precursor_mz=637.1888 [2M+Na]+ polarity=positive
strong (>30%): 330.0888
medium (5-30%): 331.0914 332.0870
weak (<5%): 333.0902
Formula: C14H17N3O3S
Instrument: Bruker timsTOF Pro 2
Collision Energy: 20/40/60 eV combined
Ccs: 245.1
